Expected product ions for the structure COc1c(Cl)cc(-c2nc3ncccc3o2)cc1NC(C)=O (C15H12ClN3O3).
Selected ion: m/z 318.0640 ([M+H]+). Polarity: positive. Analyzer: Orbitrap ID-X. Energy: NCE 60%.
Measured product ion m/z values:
(233.0110, 0.040) (233.0355, 0.061) (234.0191, 0.050) (261.0298, 1.000) (286.0380, 0.091) [C14H9ClN3O2+] (288.0172, 0.911) [C13H7ClN3O3+] (302.0328, 0.036) [C14H9ClN3O3+]
